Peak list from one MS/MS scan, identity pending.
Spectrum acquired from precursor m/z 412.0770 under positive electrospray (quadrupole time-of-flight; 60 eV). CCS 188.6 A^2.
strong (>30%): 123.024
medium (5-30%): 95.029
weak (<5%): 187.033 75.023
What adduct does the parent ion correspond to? [M+H]+
What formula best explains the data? C20H14FN3O4S
Report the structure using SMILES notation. O=C(CNC(=O)c1ccccc1F)OCc1cc(=O)n2c(n1)sc1ccccc12
